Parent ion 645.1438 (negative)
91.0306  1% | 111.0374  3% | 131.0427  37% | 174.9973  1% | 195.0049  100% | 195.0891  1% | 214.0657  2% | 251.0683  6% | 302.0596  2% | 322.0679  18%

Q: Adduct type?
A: [2M-H]-
Q: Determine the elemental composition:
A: C11H15F2N3O4S
Q: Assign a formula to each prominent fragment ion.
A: 322.0679 C11H14F2N3O4S-, 131.0427 C5H5F2N2-
Q: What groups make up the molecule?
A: carboxylic acid, sulfonamide, piperidine, pyrazole
Q: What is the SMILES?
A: O=C(O)C1CCCCN1S(=O)(=O)c1cnn(CC(F)F)c1
Q: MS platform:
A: Bruker timsTOF Pro 2
Q: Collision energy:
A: 60 eV
Q: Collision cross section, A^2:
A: 228.4
